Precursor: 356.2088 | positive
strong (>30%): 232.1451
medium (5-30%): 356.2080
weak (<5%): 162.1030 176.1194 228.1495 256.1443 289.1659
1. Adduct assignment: [M+H]+
2. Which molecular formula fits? C19H25N5O2
3. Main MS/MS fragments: 232.1451 C13H18N3O+, 228.1495 C14H18N3+, 162.1030 C9H12N3+
4. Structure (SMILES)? Cc1cc(N2CCCC(O)(Cc3nc(C4CC4)no3)C2)nc(C2CC2)n1
5. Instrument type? Bruker timsTOF Pro 2
6. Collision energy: 40 eV
7. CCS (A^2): 188.2
